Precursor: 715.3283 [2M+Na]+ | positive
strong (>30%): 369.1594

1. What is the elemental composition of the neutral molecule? C19H23FN2O3
2. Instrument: Bruker timsTOF Pro 2
3. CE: 40 eV
4. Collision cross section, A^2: 258.6
